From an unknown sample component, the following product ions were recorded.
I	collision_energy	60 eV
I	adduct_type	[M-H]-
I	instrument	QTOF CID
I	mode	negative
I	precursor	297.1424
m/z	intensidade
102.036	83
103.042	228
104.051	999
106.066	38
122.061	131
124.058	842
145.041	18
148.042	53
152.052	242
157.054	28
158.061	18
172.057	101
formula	C15H20F2N2O2
smiles	C1CC(C(=O)Nc2ccc(C)c(OC(F)F)c2)C(CC)N1
